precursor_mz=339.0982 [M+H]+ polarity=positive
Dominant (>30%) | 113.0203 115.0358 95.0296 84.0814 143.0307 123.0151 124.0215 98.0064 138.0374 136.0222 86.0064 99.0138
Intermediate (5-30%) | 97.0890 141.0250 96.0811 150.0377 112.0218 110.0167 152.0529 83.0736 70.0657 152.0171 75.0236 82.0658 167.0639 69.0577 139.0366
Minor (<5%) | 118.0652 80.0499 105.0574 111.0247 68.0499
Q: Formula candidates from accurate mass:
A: C16H16F2N2O2S (+2.6 ppm), C21H13F3O (-2.7 ppm), C15H18ClF3O3 (+3.7 ppm), C9H20ClFN2O8 (+5.0 ppm); 98 CHNOPSFCl formulas within 10 ppm
Q: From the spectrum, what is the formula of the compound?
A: C16H16F2N2O2S
Q: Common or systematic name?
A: 2-(2,4-difluorophenoxy)-1-[2-(1,3-thiazol-2-yl)piperidin-1-yl]ethan-1-one
Q: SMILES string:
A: C(Oc1ccc(F)cc1F)C(=O)N1CCCCC1c1nccs1
Q: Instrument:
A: Bruker timsTOF Pro 2
Q: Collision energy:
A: 60 eV
Q: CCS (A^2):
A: 171.5
